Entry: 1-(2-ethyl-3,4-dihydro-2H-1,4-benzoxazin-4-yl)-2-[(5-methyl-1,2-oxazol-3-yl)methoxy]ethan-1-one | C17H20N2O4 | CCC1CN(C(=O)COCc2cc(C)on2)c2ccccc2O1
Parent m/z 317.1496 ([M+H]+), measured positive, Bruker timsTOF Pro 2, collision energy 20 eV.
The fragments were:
ProductMz = 317.151; 176.108; 154.051; 126.056; 96.046
RelativeIntensity = 10; 9; 54; 100; 22
ann = C17H21N2O4+; C11H14NO+; C7H8NO3+; C6H8NO2+; C5H6NO+
